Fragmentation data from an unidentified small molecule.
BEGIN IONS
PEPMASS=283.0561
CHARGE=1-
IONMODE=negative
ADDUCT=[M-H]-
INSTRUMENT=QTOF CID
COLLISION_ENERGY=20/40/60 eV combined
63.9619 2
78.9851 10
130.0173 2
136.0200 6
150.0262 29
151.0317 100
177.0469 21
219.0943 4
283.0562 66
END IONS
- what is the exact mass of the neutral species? 284.0631
- Annotated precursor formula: C12H12FN2O3S-
- Formula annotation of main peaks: 219.0943 C12H12FN2O-; 177.0469 C9H6FN2O-; 151.0317 C7H4FN2O-; 136.0200 C7H3FNO-; 78.9851 CH3O2S-
- What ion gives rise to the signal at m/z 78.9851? CH3O2S-
- Losses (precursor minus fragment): O2S (sulfur dioxide) to 219.0943
- Identify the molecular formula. C12H13FN2O3S
- How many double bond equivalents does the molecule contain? 7
- Which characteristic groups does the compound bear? sulfone; benzene ring; aryl fluoride
- Enter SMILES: CC1CS(=O)(=O)CC1Nc1nc2ccc(F)cc2o1
